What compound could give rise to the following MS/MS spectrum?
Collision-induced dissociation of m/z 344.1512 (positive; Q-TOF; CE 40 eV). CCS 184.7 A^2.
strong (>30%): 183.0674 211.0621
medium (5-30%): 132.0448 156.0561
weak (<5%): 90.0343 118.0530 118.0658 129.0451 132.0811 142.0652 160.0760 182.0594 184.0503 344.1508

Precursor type [M+H]+; M(neutral) = 344.1512 - 1.0073 = 343.1439 Da.
49 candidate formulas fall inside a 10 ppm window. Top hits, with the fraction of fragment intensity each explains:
C17H18FN5O2 -1.5 ppm, 99%
C20H17N5O +1.8 ppm, 99%
C17H21N5OS -8.0 ppm, 99%
Parsimony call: C20H17N5O (+1.8 ppm, RDBE 15) beats C17H18FN5O2, which covers the fragments equally but needs more heteroatom kinds.
Which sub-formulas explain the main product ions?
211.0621 C11H7N4O+, loss of C9H11N
183.0674 C10H7N4+, loss of C10H11NO
156.0561 C9H6N3+, loss of C11H12N2O
132.0448 C8H6NO+, loss of C12H12N4
In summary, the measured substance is N#Cc1cnn(-c2cccc(C(=O)N3CCCc4ccccc43)c2)c1N, of composition C20H17N5O.
